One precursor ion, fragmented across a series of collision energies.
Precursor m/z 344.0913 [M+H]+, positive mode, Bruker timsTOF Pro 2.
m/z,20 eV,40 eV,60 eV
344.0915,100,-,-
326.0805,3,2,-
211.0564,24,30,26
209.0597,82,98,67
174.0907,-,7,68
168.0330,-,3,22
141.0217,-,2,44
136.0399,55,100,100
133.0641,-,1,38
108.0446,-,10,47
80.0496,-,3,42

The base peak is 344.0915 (C16H15ClN5O2+) when the collision energy is low and 136.0399 (C7H6NO2+) when it is high.
Molecular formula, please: C16H14ClN5O2. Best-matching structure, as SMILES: Clc1cc(NC(=O)c2ccc(C)[nH]c2=O)ccc1-c1n[nH]c(C)n1.
